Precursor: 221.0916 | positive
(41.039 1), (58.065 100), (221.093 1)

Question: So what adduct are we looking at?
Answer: [M+H]+
Question: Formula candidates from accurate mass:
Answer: C9H14F2N2S (-1.1 ppm), C6H13ClN6O (+1.8 ppm), C11H12N2O3 (-2.1 ppm), C6H12F4N2O2 (+3.8 ppm)
Question: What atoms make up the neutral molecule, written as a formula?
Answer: C11H12N2O3
Question: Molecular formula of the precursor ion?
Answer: C11H13N2O3+
Question: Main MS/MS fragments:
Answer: 58.065 C3H8N+
Question: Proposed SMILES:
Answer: O=C(Nc1cccc(C(=O)O)c1)NC1CC1
Question: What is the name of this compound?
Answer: 3-[(cyclopropylcarbamoyl)amino]benzoic acid
Question: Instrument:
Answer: Orbitrap ID-X
Question: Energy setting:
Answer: 15% (normalized)
